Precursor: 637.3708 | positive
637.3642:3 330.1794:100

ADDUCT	[2M+Na]+
NEUTRAL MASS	307.1896
FORMULA	C16H25N3O3
INSTRUMENT	Bruker timsTOF Pro 2
COLLISION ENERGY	20 eV
CCS	251.3
